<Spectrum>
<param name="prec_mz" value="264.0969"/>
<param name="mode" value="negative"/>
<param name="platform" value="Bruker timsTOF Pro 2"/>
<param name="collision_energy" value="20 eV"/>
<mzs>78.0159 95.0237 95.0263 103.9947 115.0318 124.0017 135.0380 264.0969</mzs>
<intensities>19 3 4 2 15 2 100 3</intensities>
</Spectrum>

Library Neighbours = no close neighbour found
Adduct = [M-H]-
Formula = C10H14F3N3O2
Smiles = Cc1noc(C)c1CN(C)C(=O)NCC(F)(F)F
